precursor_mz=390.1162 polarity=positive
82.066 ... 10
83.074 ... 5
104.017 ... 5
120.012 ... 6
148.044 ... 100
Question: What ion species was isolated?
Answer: [M+H]+
Question: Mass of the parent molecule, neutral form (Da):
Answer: 389.1079
Question: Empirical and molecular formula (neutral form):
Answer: C15H23N3O5S2
Question: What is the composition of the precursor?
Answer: C15H24N3O5S2+
Question: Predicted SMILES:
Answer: Cc1ccc(NC(=O)CN2CCS(=O)(=O)CC2)cc1S(=O)(=O)N(C)C
Question: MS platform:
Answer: Bruker timsTOF Pro 2
Question: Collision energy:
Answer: 60 eV
Question: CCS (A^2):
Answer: 194.1
